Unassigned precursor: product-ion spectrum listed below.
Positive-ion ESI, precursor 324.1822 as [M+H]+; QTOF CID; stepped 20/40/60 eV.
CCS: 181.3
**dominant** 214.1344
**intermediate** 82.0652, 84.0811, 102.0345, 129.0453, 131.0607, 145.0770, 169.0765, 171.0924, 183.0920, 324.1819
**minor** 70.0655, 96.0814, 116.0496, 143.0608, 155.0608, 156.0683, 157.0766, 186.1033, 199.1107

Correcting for [M+H]+, the parent compound comes out at 324.1822 - 1.0073 = 323.1749 Da.
Within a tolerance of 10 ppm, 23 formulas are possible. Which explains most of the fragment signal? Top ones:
C18H21N5O +1.0 ppm, 100%
C15H22FN5O2 -2.6 ppm, 93%
C10H25N7O3S +3.0 ppm, 69%
C16H26N3O2P -4.1 ppm, 93%
C15H25N5OS -9.5 ppm, 93%
C18H21N5O explains the most fragment signal, so it is taken as the formula (+1.0 ppm, 11 rings plus double bonds).
The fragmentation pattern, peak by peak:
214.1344 C13H16N3+, loss of C5H6N2O
183.0920 C12H11N2+, loss of C6H11N3O
171.0924 C11H11N2+, loss of C7H11N3O
169.0765 C11H9N2+, loss of C7H13N3O
129.0453 C8H5N2+, loss of C10H17N3O
102.0345 C7H4N+, loss of C11H18N4O
84.0811 C5H10N+, loss of C13H12N4O
Correct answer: N#Cc1ccc(N2CCCN(Cc3noc(C4CC4)n3)CC2)cc1 with formula C18H21N5O
